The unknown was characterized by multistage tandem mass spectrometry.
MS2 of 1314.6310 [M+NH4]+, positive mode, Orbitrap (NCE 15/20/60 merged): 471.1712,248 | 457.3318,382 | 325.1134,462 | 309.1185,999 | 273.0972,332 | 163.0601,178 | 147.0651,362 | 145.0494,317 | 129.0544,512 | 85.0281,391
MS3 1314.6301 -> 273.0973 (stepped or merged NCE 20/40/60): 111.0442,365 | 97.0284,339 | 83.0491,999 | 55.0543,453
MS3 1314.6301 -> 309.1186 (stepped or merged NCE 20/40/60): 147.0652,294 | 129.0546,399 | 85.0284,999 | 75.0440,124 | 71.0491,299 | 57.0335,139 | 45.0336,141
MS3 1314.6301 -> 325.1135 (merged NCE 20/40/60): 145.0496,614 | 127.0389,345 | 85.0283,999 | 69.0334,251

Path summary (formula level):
C60H100NO30+ -(C48H83NO23)-> C12H17O7+
C60H100NO30+ -(C48H79NO21)-> C12H21O9+
C60H100NO30+ -(C48H79NO20)-> C12H21O10+
Which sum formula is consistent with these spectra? C60H96O30
Annotation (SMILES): CC1OC(OC2C(CO)OC(OCC3OC(OC(=O)C45CCC(C)(C)CC4C4=CCC6C7(C)CC(O)C(OC8OC(CO)C(O)C(O)C8O)C(C)(C(=O)O)C7CCC6(C)C4(C)CC5)C(OC4OC(CO)C(O)C(O)C4O)C(O)C3O)C(O)C2O)C(O)C(O)C1O
